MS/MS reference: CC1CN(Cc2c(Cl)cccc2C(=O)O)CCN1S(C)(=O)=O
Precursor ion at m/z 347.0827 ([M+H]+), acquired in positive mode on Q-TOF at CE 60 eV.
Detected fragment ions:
strong (>30%): 169.0054 [C8H6ClO2+]
medium (5-30%): 77.0392 [C6H5+] 89.0391 [C7H5+] 113.0158 [C6H6Cl+] 125.0154 [C7H6Cl+] 166.9897 [C8H4ClO2+] 182.0370 [C9H9ClNO+]
weak (<5%): 85.0768 105.0339 [C7H5O+] 134.0366 166.0055 [C8H5ClNO+] 212.0474 [C10H11ClNO2+]
